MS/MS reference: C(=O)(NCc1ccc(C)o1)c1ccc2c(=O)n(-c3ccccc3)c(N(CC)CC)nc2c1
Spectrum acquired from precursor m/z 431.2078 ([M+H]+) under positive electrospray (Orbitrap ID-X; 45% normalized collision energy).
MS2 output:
strong (>30%): 358.118 264.076 95.049 309.134 321.134
medium (5-30%): 403.176 292.108 276.077 337.165 349.165 431.208 221.071 310.118 265.121 175.123 216.077 320.139
weak (<5%): 247.050 120.081 263.105
